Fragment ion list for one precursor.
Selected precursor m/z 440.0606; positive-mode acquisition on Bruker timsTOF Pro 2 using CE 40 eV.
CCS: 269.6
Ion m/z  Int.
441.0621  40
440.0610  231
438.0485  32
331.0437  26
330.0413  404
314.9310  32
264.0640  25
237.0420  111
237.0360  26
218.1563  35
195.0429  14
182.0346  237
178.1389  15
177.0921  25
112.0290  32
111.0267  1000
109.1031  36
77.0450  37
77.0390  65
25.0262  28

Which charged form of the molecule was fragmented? [M+Na]+
Parent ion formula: C20H19NNaO5S2+
m/z 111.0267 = C6H7S+
Which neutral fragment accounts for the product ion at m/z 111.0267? C14H12NNaO5S
Are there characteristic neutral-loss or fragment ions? 77.0390 = phenyl
Which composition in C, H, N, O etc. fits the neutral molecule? C20H19NO5S2
Structure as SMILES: Cc1ccsc1CN(C(=O)c1cc2ccccc2oc1=O)C1CCS(=O)(=O)C1
